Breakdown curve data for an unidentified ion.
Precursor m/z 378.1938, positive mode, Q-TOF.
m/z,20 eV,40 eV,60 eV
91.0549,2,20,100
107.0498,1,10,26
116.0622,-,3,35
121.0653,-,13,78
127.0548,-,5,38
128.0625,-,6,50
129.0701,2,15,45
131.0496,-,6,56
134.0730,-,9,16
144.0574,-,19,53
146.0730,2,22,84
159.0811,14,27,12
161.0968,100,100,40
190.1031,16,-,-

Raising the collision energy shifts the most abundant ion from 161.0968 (C11H13O+) to 91.0549 (C7H7+).
adduct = [M+H]+
fragments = 161.0968 C11H13O+; 159.0811 C11H11O+; 144.0574 C8H6N3+; 131.0496 C9H7O+; 129.0701 C10H9+; 128.0625 C10H8+; 127.0548 C10H7+; 121.0653 C8H9O+
formula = C21H23N5O2
smiles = n1(CC(=O)N(C)C2CC(c3cccc(OC)c3)C2)nnc(-c2ccccc2)n1
